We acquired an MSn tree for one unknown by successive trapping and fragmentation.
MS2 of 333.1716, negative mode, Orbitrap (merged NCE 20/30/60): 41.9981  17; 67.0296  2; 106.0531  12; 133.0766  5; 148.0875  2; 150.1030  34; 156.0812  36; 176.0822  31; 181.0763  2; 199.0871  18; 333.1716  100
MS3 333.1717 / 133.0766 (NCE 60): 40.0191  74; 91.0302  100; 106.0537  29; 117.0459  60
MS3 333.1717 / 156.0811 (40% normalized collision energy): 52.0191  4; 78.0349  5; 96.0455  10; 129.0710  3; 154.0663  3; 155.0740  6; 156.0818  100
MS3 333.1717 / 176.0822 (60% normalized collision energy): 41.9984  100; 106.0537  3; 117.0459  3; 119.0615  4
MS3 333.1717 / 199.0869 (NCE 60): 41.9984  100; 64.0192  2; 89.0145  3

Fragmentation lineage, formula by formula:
C20H21N4O-, minus C12H12N2O gives C8H9N2-
C20H21N4O-, minus C9H11N3O gives C11H10N-
C20H21N4O-, minus C11H11N gives C9H10N3O-
C20H21N4O-, minus C8H10N2 gives C12H11N2O-
Q: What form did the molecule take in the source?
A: [M-H]-
Q: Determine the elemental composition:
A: C20H22N4O
Q: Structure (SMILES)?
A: O=C(c1ccc(Cc2ccccc2)[nH]1)N1CCCCC1c1ncc[nH]1
